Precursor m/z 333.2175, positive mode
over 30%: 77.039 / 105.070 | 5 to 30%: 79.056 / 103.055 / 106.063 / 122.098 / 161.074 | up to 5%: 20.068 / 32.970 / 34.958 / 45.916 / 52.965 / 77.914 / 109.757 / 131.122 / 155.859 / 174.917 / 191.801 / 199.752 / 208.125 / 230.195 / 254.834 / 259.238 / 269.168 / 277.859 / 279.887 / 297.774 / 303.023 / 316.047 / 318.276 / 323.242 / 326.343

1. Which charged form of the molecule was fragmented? [M+H]+
2. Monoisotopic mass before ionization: 332.2100
3. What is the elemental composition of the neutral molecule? C19H28N2O3
4. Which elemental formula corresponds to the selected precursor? C19H29N2O3+
5. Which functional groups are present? amide; methoxy; tertiary amine; benzene ring; piperidine
6. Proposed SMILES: COCc1cccc(CN2CCC(C3OCCC3C(N)=O)CC2)c1
7. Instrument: Bruker timsTOF Pro 2
8. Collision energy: 60 eV
9. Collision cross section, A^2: 264.5
